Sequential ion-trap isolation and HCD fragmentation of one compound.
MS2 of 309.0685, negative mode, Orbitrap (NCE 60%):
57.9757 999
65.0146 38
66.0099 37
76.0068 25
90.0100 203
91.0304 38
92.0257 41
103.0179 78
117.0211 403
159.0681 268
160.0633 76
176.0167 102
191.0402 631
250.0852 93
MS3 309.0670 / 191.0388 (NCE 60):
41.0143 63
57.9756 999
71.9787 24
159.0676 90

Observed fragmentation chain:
C13H9N8S-, minus C5H2N4 gives C8H7N4S-
Adduct	[M-H]-
Formula	C13H10N8S
Smiles	Cn1c(Sc2ncc(C#N)c(N)n2)nnc1-c1ccncc1
